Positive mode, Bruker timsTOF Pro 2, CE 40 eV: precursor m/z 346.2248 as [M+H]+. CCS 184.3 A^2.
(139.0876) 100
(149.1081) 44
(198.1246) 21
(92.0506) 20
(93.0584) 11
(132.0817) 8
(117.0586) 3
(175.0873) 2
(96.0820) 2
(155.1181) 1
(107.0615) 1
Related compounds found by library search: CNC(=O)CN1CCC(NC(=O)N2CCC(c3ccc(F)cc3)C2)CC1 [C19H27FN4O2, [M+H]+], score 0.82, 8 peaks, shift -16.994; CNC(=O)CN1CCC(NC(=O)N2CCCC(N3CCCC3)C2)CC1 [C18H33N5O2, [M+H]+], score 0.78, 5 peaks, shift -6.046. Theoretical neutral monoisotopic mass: 345.2165. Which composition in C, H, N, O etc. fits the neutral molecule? C18H27N5O2. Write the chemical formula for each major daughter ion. 198.1246 C9H16N3O2+, 149.1081 C9H13N2+, 139.0876 C7H11N2O+. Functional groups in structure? amide; tertiary amine; urea; pyridine; piperidine. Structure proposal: N(C(=O)N(Cc1ccccn1)C1CC1)C1CCN(CC(=O)NC)CC1.
